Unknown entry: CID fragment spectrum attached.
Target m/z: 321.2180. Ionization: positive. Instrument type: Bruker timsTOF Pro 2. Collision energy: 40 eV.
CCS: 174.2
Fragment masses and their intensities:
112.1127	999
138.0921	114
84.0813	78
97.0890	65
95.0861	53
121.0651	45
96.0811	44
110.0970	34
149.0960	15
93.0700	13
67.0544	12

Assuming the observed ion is [M+H]+, M is 321.2180 - 1.0073 = 320.2107 Da.
Accurate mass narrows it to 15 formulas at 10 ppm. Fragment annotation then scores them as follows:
C11H28N8OS +0.1 ppm, 96%
C18H28N2O3 +2.3 ppm, 99%
C12H29N6O2P +5.5 ppm, 97%
Coverage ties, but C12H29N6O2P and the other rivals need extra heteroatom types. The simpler C18H28N2O3 is right (+2.3 ppm; RDBE 6).
Given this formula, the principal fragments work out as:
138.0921 C8H12NO+, loss of C10H17NO2
112.1127 C7H14N+, loss of C11H15NO3
97.0890 C6H11N+, loss of C12H18NO3
95.0861 C7H11+, loss of C11H18N2O3
84.0813 C5H10N+, loss of C13H19NO3
Substructure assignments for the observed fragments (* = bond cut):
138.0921 *C(=O)N1CCCC1C(*)(C)C
112.1127 *N1CCCC1C(*)(C)C
Assigned: N-[2-(3-ethoxyphenyl)ethyl]-2-(2-hydroxypropan-2-yl)pyrrolidine-1-carboxamide / C18H28N2O3 / C1CCN(C(=O)NCCc2cccc(OCC)c2)C1C(C)(C)O
